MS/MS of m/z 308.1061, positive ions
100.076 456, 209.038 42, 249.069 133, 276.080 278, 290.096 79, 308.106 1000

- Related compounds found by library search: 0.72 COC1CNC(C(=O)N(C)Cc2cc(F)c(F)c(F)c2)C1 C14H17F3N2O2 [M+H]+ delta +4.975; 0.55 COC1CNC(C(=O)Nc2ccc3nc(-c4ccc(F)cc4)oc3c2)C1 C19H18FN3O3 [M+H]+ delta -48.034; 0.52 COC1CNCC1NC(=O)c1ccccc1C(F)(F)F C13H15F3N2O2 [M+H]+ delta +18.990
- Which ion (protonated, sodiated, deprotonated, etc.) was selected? [M+H]+
- Candidate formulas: C14H17N3O3S (-0.8 ppm), C12H11F2N7O (-1.6 ppm), C9H18ClN7OS (+2.0 ppm), C9H20F2NO6P (-2.6 ppm), C22H13NO (-2.9 ppm); 26 CHNOPSFCl formulas within 5 ppm
- what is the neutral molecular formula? C14H17N3O3S
- Assign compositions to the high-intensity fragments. 290.096 C14H16N3O2S+, 276.080 C13H14N3O2S+, 249.069 C12H13N2O2S+, 209.038 C9H9N2O2S+, 100.076 C5H10NO+
- Double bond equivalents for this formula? 8
- Write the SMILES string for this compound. COC(=O)c1cnc(NCCCNC(C)=O)c2ccsc12
- Instrument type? Orbitrap ID-X
- Which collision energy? NCE 20
